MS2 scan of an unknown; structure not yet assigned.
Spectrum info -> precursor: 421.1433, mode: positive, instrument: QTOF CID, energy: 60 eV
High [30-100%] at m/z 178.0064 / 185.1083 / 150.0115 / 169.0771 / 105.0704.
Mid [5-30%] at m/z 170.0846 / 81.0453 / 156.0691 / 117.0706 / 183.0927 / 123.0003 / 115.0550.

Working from [M+H]+: M = 421.1433 - 1.0073 = 420.1360 Da.
Of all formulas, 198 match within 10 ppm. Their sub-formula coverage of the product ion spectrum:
C16H21ClN10S +0.1 ppm, 100%
C18H18F2N6O4 +0.6 ppm, 100%
C23H21ClN4O2 +1.7 ppm, 100%
Spectrum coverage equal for C23H21ClN4O2 and C16H21ClN10S. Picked C23H21ClN4O2, +1.7 ppm, RDBE 15.
Working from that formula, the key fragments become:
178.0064 C9H5ClNO+, loss of C14H17N3O
170.0846 C11H10N2+, loss of C12H12ClN2O2
150.0115 C8H5ClN+, loss of C15H17N3O2
105.0704 C8H9+, loss of C15H13ClN4O2
81.0453 C4H5N2+, loss of C19H17ClN2O2
Cleavage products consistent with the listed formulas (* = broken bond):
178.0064 *c1onc(-c2ccccc2Cl)c1*
170.0846 *c1nccn1CCc1ccccc1
105.0704 *CCc1ccccc1
Annotation: Cc1onc(-c2ccccc2Cl)c1C(=O)NCc1nccn1CCc1ccccc1, C23H21ClN4O2
